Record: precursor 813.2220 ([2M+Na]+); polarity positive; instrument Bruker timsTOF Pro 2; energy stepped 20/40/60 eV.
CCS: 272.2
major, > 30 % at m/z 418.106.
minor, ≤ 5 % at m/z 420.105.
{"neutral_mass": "395.1151", "formula": "C17H21N3O6S"}
